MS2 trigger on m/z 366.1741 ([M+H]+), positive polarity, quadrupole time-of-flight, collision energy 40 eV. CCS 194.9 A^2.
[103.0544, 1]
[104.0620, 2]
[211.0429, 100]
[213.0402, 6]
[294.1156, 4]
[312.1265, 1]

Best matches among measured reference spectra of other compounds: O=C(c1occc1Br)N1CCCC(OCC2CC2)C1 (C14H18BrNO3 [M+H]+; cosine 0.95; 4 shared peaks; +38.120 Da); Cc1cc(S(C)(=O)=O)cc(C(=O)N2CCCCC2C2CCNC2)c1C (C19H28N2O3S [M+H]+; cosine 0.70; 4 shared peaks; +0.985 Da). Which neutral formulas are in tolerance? C16H28FNO5S (-1.1 ppm), C14H22F3N5O3 (-1.8 ppm), C19H27NO4S (+2.0 ppm), C17H30ClFNO2P (-5.1 ppm); 58 CHNOPSFCl formulas within 10 ppm. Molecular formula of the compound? C19H27NO4S. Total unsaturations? 7. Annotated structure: CCc1ccc(C(=O)N2CCC(OCC3CC3)CC2)cc1S(C)(=O)=O.
